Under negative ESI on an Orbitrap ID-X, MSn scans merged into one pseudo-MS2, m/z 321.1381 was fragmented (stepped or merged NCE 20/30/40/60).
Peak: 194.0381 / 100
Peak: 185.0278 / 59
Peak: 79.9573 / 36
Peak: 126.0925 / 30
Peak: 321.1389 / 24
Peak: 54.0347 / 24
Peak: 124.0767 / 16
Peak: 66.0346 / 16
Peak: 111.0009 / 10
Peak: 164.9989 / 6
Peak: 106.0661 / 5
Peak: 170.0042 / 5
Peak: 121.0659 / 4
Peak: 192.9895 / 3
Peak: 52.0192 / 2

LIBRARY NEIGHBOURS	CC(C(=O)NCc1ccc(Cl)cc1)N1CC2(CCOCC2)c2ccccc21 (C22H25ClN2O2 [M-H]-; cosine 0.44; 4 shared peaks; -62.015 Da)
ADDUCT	[M-H]-
FORMULA	C17H23ClN2O2
PRECURSOR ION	C17H22ClN2O2-
SMILES	CCC(NC(=O)N1C2CCC1C(CO)C2)c1ccc(Cl)cc1
NAME	N-[1-(4-chlorophenyl)propyl]-2-(hydroxymethyl)-7-azabicyclo[2.2.1]heptane-7-carboxamide
